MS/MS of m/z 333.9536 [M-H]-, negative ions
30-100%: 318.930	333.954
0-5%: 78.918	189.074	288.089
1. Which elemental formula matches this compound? C14H10BrNO2S
2. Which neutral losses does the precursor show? CH3 (a methyl radical) to 318.930
3. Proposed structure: COc1cc(-c2nc3ccccc3s2)cc(Br)c1O
4. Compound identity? 4-(1,3-benzothiazol-2-yl)-2-bromo-6-methoxyphenol
5. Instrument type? Orbitrap ID-X
6. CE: NCE 20
